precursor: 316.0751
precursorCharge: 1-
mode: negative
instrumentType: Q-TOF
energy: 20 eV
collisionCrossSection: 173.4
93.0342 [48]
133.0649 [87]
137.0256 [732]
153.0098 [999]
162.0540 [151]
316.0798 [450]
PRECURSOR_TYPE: [M-H]-. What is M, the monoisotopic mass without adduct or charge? 317.0819. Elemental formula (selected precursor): C17H15ClNO3-. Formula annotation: C17H16ClNO3. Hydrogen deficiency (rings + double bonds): 10. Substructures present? amide; phenol; benzene ring; morpholine; aryl chloride. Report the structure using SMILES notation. O=C(c1ccccc1O)N1CCOC(c2ccccc2Cl)C1.
